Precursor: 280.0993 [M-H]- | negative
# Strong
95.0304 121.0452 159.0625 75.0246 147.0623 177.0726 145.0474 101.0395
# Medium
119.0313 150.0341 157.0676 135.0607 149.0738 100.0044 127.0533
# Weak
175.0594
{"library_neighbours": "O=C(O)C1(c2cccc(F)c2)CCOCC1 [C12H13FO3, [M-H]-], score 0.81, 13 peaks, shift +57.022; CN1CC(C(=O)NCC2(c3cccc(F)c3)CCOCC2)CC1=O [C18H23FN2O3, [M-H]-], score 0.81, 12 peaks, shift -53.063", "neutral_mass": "281.1063", "formula": "C14H16FNO4", "fragments": "159.0625 C11H8F-, 121.0452 C8H6F-, 95.0304 C6H4F-", "groups": "carboxylic acid, amide, benzene ring, aryl fluoride", "smiles": "O=C(O)CNC(=O)C1(c2cccc(F)c2)CCOCC1", "instrument": "Bruker timsTOF Pro 2", "collision_energy": "60 eV", "ccs": "168.0"}
